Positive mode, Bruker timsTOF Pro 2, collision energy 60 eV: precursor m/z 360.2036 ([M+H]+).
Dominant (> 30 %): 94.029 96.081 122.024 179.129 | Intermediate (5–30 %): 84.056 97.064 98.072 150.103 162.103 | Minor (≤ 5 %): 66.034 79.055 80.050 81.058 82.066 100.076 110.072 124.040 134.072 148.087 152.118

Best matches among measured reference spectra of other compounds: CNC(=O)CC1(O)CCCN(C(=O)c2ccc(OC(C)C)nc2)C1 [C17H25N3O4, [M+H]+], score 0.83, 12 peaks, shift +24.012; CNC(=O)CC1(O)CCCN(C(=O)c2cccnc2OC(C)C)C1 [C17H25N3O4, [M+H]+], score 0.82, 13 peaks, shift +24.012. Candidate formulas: C18H25N5O3 (+1.6 ppm), C14H30FNO8 (+2.2 ppm), C13H26ClN9O (+4.0 ppm), C13H31F2N5S2 (-7.2 ppm); 40 CHNOPSFCl formulas within 10 ppm. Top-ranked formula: C18H25N5O3. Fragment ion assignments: 122.024 C6H4NO2+; 96.081 C6H10N+; 94.029 C5H4NO+. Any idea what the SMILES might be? CC(C)Oc1ncccc1C(=O)N1CCCC(O)(Cc2nncn2C)C1.
